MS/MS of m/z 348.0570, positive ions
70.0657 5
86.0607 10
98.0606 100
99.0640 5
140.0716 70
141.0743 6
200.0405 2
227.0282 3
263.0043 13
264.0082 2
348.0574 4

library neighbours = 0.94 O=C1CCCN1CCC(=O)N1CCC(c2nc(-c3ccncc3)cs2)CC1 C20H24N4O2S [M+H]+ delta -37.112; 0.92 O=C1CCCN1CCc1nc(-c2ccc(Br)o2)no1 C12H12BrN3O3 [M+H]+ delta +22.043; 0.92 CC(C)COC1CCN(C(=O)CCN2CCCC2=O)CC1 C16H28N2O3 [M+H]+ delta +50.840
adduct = [M+H]+
neutral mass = 347.0495
formula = C16H14ClN3O2S
precursor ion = C16H15ClN3O2S+
fragments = 263.0043 C12H8ClN2OS+, 227.0282 C12H7N2OS+, 98.0606 C5H8NO+, 86.0607 C4H8NO+, 70.0657 C4H8N+
groups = lactam, benzene ring, thiophene, aryl chloride
smiles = O=C1CCCN1CCc1nc(-c2sc3ccccc3c2Cl)no1
name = 1-{2-[3-(3-chloro-1-benzothiophen-2-yl)-1,2,4-oxadiazol-5-yl]ethyl}pyrrolidin-2-one
instrument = Bruker timsTOF Pro 2
collision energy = 20/40/60 eV combined
ccs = 177.7
